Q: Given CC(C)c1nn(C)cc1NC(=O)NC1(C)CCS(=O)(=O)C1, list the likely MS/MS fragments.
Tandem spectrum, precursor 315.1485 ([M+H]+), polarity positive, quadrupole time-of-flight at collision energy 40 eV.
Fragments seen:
(96.057, 3) <C4H6N3+>, (109.077, 3) <C6H9N2+>, (123.092, 2) <C7H11N2+>, (124.051, 78) <C5H6N3O+>, (133.033, 4) <C5H9O2S+>, (140.119, 4) <C7H14N3+>, (166.098, 100) <C8H12N3O+>
Collision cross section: 176.0
